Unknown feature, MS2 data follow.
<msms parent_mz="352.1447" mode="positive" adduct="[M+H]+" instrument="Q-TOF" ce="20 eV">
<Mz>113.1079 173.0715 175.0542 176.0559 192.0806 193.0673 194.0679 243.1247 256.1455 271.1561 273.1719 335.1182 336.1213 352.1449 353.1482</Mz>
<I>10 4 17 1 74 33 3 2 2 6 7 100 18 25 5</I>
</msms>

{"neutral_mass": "351.1365", "formula": "C15H21N5O3S", "rdbe": "8", "groups": "amide, tertiary amine, nitrile, sulfonamide, benzene ring, piperidine", "smiles": "C(=O)(CCN1CCC(NS(N)(=O)=O)CC1)Nc1cccc(C#N)c1"}
